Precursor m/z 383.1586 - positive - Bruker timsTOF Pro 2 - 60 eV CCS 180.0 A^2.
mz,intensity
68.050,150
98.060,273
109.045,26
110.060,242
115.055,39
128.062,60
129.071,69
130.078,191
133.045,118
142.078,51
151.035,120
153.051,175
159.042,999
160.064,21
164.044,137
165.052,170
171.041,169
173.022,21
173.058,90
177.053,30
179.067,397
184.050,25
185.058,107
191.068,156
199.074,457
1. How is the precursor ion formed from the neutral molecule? [M+H]+
2. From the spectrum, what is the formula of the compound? C19H21F3N2O3
3. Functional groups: amide; benzene ring; trifluoromethyl
4. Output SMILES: Cc1noc(C)c1CNC(=O)C1(c2cccc(C(F)(F)F)c2)CCOCC1
